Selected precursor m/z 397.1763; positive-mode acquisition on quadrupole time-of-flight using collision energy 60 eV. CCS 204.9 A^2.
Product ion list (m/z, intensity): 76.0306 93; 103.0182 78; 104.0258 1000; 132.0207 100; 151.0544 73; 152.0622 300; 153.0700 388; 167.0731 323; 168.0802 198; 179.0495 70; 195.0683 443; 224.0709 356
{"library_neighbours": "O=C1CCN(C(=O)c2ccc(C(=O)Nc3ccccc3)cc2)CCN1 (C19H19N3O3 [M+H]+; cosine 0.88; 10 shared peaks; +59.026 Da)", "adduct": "[M+H]+", "candidate_formulas": "C16H29ClF4O4 (-0.1 ppm), C22H24N2O5 (+1.3 ppm), C17H25ClF4N4 (-3.4 ppm), C13H29N6O4PS (-4.6 ppm), C16H27F6O2P (+9.4 ppm); 115 CHNOPSFCl formulas within 10 ppm", "formula": "C22H24N2O5", "precursor_ion": "C22H25N2O5+", "fragments": "224.0709 C14H10NO2+; 195.0683 C13H9NO+; 168.0802 C12H10N+; 167.0731 C12H9N+; 132.0207 C8H4O2+; 104.0258 C7H4O+; 103.0182 C7H3O+; 76.0306 C6H4+", "groups": "carboxylic acid, amide, benzene ring", "smiles": "O=C(O)CCN(CC1CCCO1)C(=O)c1ccc(C(=O)Nc2ccccc2)cc1"}
